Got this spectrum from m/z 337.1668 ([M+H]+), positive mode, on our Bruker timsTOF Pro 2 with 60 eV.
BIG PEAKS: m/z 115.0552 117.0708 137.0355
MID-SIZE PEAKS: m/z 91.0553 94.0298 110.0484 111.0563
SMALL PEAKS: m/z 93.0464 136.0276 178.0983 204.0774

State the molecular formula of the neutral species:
C19H20N4O2
Proposed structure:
N#CCCCOc1cccnc1NC(=O)NC1CCc2ccccc21
Identified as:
1-[3-(3-cyanopropoxy)pyridin-2-yl]-3-(2,3-dihydro-1H-inden-1-yl)urea
